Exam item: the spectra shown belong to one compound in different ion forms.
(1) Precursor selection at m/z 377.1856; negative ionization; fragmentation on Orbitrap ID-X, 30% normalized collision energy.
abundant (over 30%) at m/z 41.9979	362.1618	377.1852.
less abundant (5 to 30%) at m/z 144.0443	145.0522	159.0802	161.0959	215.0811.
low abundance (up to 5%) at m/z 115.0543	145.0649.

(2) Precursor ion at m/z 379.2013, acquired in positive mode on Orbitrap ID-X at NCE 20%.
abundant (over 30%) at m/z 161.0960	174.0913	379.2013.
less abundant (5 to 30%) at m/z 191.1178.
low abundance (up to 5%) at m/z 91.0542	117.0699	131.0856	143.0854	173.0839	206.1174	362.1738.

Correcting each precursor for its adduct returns 378.1929 from 377.1856 as [M-H]-; 378.1940 from 379.2013 as [M+H]+.
Q: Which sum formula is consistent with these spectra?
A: C23H26N2O3
Q: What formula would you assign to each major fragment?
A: from the [M-H]- precursor, 362.1618 C22H22N2O3-; 215.0811 C12H11N2O2-; 159.0802 C11H11O-; 144.0443 C9H6NO-; 41.9979 CNO-
Q: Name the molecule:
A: N-[2-(5-methoxy-1H-indol-3-yl)ethyl]-4-phenyltetrahydro-2H-pyran-4-carboxamide
Q: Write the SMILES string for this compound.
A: COc1ccc2[nH]cc(CCNC(=O)C3(c4ccccc4)CCOCC3)c2c1
